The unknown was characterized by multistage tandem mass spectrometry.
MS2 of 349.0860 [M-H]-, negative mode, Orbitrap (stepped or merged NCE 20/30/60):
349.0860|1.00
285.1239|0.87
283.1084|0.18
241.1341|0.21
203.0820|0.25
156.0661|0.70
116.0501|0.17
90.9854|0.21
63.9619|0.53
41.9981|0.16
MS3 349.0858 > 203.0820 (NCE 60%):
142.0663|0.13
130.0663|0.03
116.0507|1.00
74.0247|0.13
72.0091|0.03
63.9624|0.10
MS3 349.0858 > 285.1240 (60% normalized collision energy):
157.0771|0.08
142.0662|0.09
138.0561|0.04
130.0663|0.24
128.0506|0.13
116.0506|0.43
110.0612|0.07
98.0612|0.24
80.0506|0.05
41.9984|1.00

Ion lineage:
C16H17N2O5S- -(C5H6O3S)-> C11H11N2O2-
C16H17N2O5S- -(O2S)-> C16H17N2O3-
Formula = C16H18N2O5S
Smiles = O=C(NC(Cc1c[nH]c2ccccc12)C(=O)O)C1CCS(=O)(=O)C1
